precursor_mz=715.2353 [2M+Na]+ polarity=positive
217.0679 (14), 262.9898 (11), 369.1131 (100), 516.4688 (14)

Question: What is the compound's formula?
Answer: C17H16F2N4O2
Question: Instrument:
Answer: Bruker timsTOF Pro 2
Question: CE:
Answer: 20 eV
Question: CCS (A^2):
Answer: 284.6
